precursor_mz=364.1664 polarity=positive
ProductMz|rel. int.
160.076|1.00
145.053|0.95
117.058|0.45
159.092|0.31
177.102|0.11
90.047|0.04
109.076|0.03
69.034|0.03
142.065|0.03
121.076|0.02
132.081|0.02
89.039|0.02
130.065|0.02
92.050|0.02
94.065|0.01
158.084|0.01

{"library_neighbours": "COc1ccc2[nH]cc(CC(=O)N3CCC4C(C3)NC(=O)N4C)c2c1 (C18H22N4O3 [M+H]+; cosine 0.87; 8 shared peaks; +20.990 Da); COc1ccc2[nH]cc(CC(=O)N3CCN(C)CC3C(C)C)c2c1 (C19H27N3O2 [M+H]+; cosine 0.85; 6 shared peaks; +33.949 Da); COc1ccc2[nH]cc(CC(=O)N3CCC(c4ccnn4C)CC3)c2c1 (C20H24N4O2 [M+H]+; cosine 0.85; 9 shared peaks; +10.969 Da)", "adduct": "[M+H]+", "candidate_formulas": "C21H21N3O3 (+2.3 ppm), C13H25F4N3O2S (-3.4 ppm), C13H26ClN7OS (-4.6 ppm), C16H22ClN7O (+4.6 ppm), C16H30ClN3S2 (+5.9 ppm); 68 CHNOPSFCl formulas within 10 ppm", "formula": "C21H21N3O3", "diagnostic_ions": "130.065 = indolylmethyl (quinolinium)", "name": "2-(5-methoxy-1H-indol-3-yl)-N-[2-(2-oxopyrrolidin-1-yl)phenyl]acetamide", "smiles": "COc1ccc2[nH]cc(CC(=O)Nc3ccccc3N3CCCC3=O)c2c1", "instrument": "Bruker timsTOF Pro 2", "collision_energy": "60 eV", "ccs": "180.5"}
